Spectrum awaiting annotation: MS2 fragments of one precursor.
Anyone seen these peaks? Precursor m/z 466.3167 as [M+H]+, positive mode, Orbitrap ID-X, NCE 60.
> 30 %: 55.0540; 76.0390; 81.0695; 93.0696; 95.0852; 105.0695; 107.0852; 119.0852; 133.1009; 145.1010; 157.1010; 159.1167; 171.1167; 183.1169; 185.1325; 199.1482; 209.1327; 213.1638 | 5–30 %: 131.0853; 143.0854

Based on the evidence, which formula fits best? C26H43NO6
Compound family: Lipids and lipid-like molecules > Steroids and steroid derivatives > Bile acids, alcohols and derivatives
Identify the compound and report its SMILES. CC(CCC(=O)NCC(=O)O)C1CCC2C3C(O)CC4CC(O)CCC4(C)C3CC(O)C12C
Name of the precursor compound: Glycocholic acid
Family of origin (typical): Hominidae
